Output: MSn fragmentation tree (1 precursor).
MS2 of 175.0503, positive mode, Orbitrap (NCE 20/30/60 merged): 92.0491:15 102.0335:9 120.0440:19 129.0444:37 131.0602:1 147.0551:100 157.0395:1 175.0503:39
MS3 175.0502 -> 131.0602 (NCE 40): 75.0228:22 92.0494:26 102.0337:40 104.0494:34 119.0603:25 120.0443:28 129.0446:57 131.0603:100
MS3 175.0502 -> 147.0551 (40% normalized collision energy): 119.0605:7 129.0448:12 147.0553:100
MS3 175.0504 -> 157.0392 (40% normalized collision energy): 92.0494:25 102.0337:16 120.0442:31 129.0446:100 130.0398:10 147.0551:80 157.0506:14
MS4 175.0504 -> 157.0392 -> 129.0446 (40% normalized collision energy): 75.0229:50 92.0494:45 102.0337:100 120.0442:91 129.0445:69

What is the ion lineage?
C9H7N2O2+ -(CO2)-> C8H7N2+
C9H7N2O2+ -(CO)-> C8H7N2O+
C9H7N2O2+ -(H2O)-> C9H5N2O+ -(CO)-> C8H5N2+
Q: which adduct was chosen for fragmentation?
[M+H]+
Identify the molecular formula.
C9H6N2O2
What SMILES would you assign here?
c1(C(=O)O)ccc2cccnc2n1
